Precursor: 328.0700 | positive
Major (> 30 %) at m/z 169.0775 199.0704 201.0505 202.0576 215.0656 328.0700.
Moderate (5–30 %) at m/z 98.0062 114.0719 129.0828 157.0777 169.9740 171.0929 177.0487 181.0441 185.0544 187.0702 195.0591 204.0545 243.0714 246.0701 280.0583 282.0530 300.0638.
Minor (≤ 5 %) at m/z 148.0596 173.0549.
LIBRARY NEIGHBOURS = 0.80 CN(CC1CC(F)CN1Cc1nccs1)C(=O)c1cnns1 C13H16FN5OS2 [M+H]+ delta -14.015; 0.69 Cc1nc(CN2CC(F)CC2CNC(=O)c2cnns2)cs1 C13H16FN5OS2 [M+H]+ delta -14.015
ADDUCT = [M+H]+
FORMULA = C12H14FN5OS2
FRAGMENTS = 243.0714 C9H12FN4OS+, 199.0704 C9H12FN2S+, 181.0441 C8H9N2OS+, 129.0828 C6H10FN2+, 98.0062 C4H4NS+
SMILES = O=C(NCC1CC(F)CN1Cc1nccs1)c1cnns1
NAME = N-{[(2S,4S)-4-fluoro-1-[(1,3-thiazol-2-yl)methyl]pyrrolidin-2-yl]methyl}-1,2,3-thiadiazole-5-carboxamide
INSTRUMENT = Bruker timsTOF Pro 2
COLLISION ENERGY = 20 eV
CCS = 168.6
